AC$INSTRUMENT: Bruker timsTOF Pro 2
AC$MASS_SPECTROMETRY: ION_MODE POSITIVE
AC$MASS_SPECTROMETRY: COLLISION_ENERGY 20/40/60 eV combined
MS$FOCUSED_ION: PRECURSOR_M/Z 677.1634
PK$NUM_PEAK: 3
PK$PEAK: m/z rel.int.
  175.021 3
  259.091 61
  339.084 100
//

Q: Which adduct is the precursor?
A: [2M+H]+
Q: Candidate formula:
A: C15H18N2O3S2
Q: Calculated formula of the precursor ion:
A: C30H37N4O6S4+
Q: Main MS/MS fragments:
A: 259.091 C14H15N2OS+
Q: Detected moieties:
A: amide, sulfone, primary amine, benzene ring, pyrrolidine, thiophene
Q: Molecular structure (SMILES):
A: CS(=O)(=O)Cc1c(C(=O)N2CCC(N)C2)sc2ccccc12
